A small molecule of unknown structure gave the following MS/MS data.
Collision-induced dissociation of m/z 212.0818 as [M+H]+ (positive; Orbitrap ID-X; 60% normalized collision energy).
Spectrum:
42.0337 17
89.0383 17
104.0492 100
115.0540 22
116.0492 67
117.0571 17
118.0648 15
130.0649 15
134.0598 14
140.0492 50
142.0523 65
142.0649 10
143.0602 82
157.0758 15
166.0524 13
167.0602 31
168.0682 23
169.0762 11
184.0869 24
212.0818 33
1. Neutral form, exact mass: 211.0746
2. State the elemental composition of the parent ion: C12H10N3O+
3. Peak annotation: 184.0869 C11H10N3+, 168.0682 C11H8N2+, 167.0602 C11H7N2+, 143.0602 C9H7N2+, 142.0523 C9H6N2+
4. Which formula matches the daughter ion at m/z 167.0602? C11H7N2+
5. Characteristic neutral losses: CO (carbon monoxide) to 184.0869
6. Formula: C12H9N3O
7. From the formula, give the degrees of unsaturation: 10
8. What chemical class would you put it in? Organoheterocyclic compounds > Pyridines and derivatives > Bipyridines and oligopyridines
9. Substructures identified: nitrile, pyridine
10. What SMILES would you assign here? Cc1[nH]c(=O)c(C#N)cc1-c1ccncc1
11. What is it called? milrinone
